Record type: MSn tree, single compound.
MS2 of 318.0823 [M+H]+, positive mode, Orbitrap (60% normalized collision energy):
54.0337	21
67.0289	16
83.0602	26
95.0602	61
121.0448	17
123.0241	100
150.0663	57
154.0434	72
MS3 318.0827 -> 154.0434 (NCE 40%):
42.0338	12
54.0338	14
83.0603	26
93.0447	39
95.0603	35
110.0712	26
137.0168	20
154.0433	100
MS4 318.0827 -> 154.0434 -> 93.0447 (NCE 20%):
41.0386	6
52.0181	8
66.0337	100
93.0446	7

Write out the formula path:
C14H13FN5OS+ -(C8H5FN2O)-> C6H8N3S+ -(CH3NS)-> C5H5N2+
Top-ranked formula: C14H12FN5OS. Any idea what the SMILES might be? Cc1cc(N)nc(SCc2nnc(-c3ccc(F)cc3)o2)n1.
